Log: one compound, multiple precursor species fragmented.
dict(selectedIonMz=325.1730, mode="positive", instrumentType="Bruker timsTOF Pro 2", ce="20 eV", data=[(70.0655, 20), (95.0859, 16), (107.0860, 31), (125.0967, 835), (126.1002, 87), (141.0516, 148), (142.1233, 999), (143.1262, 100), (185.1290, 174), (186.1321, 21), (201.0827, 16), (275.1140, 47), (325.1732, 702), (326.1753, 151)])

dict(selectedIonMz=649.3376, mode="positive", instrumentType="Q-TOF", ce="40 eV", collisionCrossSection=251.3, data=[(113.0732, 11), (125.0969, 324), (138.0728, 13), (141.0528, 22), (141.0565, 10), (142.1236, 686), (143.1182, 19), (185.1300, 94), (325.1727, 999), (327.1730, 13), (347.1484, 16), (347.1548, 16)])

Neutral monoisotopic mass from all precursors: 324.1657 from 325.1730 as [M+H]+, 324.1652 from 649.3376 as [2M+H]+.
Q: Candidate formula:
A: C17H22F2N2O2
Q: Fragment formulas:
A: from the [M+H]+ precursor, 185.1290 C9H17N2O2+, 142.1233 C8H16NO+, 141.0516 C8H7F2+, 125.0967 C8H13O+, 107.0860 C8H11+
Q: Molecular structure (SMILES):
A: CC(NC(=O)NC1C2CCOC2C1(C)C)c1ccc(F)c(F)c1
